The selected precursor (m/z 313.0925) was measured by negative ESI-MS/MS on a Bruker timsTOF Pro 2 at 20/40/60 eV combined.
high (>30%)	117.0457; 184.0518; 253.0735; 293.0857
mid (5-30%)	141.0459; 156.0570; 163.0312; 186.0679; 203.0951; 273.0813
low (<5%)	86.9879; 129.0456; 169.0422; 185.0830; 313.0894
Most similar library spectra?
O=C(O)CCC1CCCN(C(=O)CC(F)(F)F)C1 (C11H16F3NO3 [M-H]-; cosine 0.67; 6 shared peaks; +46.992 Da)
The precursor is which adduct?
[M-H]-
Monoisotopic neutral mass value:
314.0991
Formula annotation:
C13H13F3N4O2
What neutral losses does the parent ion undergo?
FH (hydrogen fluoride) to 293.0857
Deduced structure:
O=C(CC(F)(F)F)NCCNC(=O)c1[nH]nc2ccccc12
Name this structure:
3,3,3-trifluoro-N-{2-[(2H-indazol-3-yl)formamido]ethyl}propanamide
